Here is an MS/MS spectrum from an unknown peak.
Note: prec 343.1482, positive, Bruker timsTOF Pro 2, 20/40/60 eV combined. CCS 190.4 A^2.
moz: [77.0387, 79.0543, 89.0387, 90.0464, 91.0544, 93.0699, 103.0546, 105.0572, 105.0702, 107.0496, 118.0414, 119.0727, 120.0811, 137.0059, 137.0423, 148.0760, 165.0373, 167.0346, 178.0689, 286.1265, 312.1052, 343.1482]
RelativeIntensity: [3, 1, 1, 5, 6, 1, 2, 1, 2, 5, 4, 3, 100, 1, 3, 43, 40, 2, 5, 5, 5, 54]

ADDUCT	[M+H]+
NEUTRAL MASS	342.1402
PRECURSOR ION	C19H23N2O2S+
FRAGMENTS	165.0373 C9H9OS+; 148.0760 C9H10NO+; 120.0811 C8H10N+; 91.0544 C7H7+; 90.0464 C7H6+
DIAGNOSTIC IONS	91.0544 = benzyl/tropylium; 77.0387 = phenyl
FORMULA	C19H22N2O2S
RDBE	10
GROUPS	amide, benzene ring, thiophene
SMILES	CNC(=O)c1ccc(CN(C)C(=O)c2cc3c(s2)CCCC3)cc1
NAME	N-methyl-N-{[4-(methylcarbamoyl)phenyl]methyl}-4,5,6,7-tetrahydro-1-benzothiophene-2-carboxamide
